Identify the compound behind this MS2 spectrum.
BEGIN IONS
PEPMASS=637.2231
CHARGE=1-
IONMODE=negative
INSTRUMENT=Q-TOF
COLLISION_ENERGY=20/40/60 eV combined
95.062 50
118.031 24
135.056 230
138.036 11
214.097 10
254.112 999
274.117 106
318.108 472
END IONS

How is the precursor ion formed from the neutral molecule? [2M-H]-. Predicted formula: C13H16F3N3O3. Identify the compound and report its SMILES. Cc1cc(C)n(CC(=O)N2CCC(C(=O)O)(C(F)(F)F)C2)n1.
